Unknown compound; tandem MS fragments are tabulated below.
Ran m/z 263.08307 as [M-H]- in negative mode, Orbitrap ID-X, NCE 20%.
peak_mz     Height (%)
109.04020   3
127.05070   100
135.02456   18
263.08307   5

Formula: C13H13FN2O3
Rdbe: 8
Groups: amide, imide, benzene ring, aryl fluoride
Smiles: O=C1CCC(NC(=O)Cc2ccc(F)cc2)C(=O)N1
